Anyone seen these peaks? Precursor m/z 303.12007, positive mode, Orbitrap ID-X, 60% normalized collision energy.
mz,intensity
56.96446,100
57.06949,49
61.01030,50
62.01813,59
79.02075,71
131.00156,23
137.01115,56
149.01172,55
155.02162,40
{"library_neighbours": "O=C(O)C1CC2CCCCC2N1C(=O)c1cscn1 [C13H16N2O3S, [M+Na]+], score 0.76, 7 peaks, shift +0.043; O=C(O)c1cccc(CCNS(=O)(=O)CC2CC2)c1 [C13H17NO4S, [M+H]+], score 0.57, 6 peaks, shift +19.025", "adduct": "[M+Na]+", "candidate_formulas": "C15H20O5 (-0.8 ppm), C11H16F4N4 (-0.9 ppm), C9H21N4O4P (+2.9 ppm); 11 CHNOPSFCl formulas within 5 ppm", "formula": "C15H20O5", "fragments": "57.06949 C4H9+", "diagnostic_ions": "57.06949 = butyl cation", "np_class": "Terpenoids > Sesquiterpenoids", "groups": "lactone", "smiles": "C1(C)CCC2C(=C)C(=O)OC3OC4(C)CCC1C32OO4", "name": "Artemisitene", "reported_from": "Artemisia carvifolia, Artemisia apiacea, Artemisia annua"}
